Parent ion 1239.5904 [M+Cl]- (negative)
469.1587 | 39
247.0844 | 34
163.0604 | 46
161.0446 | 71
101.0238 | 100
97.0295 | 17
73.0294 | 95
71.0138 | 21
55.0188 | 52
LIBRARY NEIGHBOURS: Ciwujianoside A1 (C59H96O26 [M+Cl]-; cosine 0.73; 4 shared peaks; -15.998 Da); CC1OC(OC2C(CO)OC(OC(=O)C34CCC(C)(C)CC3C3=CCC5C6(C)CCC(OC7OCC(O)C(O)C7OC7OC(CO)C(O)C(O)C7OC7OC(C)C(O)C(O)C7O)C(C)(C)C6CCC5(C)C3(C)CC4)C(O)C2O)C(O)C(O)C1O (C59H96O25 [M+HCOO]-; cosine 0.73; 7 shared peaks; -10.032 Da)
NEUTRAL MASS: 1204.6241
FORMULA: C59H96O25
CLASS: Prenol lipids
NP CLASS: Terpenoids > Triterpenoids
NAME: Hederasaponin B
SMILES: CC1OC(OC2C(CO)OC(OCC3OC(OC(=O)C45CCC(C)(C)CC4C4=CCC6C7(C)CCC(OC8OCC(O)C(O)C8OC8OC(C)C(O)C(O)C8O)C(C)(C)C7CCC6(C)C4(C)CC5)C(O)C(O)C3O)C(O)C2O)C(O)C(O)C1O
INSTRUMENT: Orbitrap ID-X, MSn scans merged into one pseudo-MS2
COLLISION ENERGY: merged NCE 20/30/40/60
